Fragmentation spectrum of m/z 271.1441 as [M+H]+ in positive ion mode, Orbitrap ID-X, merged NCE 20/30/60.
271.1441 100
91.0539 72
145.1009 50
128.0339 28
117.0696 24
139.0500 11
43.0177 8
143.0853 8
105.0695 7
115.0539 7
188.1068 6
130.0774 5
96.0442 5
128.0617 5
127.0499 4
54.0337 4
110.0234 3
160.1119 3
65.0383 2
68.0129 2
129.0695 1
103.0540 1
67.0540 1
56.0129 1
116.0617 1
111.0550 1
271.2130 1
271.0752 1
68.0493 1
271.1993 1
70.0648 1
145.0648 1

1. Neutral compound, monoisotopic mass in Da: 270.1368
2. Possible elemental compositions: C16H18N2O2 (0.0 ppm), C9H18N8S (-2.6 ppm), C13H19FN2O3 (-4.2 ppm); 11 CHNOPSFCl formulas within 5 ppm
3. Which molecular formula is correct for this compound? C16H18N2O2
4. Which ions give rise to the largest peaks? 145.1009 C11H13+, 143.0853 C11H11+, 139.0500 C6H7N2O2+, 117.0696 C9H9+, 91.0539 C7H7+
5. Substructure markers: 91.0539 = benzyl/tropylium
6. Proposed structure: C1C(Cc2ccccc2)CCN1C(=O)c1cc(C)on1
